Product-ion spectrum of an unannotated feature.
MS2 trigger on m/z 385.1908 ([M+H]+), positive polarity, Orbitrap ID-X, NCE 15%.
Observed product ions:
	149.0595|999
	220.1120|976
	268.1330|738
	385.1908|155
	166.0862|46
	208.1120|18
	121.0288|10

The [M+H]+ assignment implies a neutral mass of 385.1908 - 1.0073 = 384.1835 Da.
Candidate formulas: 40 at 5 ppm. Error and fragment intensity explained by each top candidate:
C25H24N2O2 -0.7 ppm, 100%
C16H26FN6O2P -1.0 ppm, 100%
C22H25FN2O3 -3.6 ppm, 100%
Tie-break: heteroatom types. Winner C25H24N2O2 (-0.7 ppm, RDBE 15); runner-up C22H25FN2O3 needs more element kinds.
Top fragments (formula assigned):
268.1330 C17H18NO2+, loss of C8H7N
220.1120 C16H14N+, loss of C9H11NO2
166.0862 C9H12NO2+, loss of C16H13N
149.0595 C9H9O2+, loss of C16H16N2
Explained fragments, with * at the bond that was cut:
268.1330 *C(CNC(=O)c1ccc(OCC)cc1)c1ccccc1
220.1120 *CC(c1ccccc1)c1c[nH]c2ccccc12
166.0862 *NC(=O)c1ccc(OCC)cc1
149.0595 *C(=O)c1ccc(OCC)cc1
Assigned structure C(CNC(=O)c1ccc(OCC)cc1)(c1ccccc1)c1c[nH]c2ccccc12; molecular formula C25H24N2O2.
